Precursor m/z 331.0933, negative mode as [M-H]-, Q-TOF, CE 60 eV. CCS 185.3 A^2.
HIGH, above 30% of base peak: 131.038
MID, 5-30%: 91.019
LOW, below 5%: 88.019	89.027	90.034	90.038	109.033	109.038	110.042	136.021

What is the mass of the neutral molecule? 332.0995. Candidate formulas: C12H12F4N6O (-0.9 ppm), C17H17FN2O2S (+3.3 ppm), C11H17ClF4N4O (-6.4 ppm), C12H26ClO4PS (+8.4 ppm); 80 CHNOPSFCl formulas within 10 ppm. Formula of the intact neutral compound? C17H17FN2O2S. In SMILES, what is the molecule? CSCc1ccc(NC(=O)c2ccc(F)c(NC(C)=O)c2)cc1.
